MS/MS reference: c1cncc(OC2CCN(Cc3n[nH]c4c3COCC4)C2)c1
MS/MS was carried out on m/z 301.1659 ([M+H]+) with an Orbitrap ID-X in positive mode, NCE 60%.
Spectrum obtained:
MZ	rel_int	Ion
54.034	0.04	C3H4N+
57.033	0.13	C3H5O+
68.049	0.07	C4H6N+
70.065	0.91	C4H8N+
82.065	0.03	C5H8N+
95.049	0.05
96.044	0.36	C5H6NO+
97.052	0.05	C5H7NO+
107.060	0.81	C6H7N2+
110.060	0.31	C6H8NO+
137.071	1.00	C7H9N2O+
155.082	0.15
